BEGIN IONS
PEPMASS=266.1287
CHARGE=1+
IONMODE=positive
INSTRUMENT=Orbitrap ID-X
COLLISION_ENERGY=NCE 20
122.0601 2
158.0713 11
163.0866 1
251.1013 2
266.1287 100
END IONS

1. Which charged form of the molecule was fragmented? [M+H]+
2. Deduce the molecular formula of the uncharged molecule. C16H15N3O
3. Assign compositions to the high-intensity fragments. 158.0713 C9H8N3+
4. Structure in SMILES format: COc1ccc(Nc2ccn(-c3ccccc3)n2)cc1
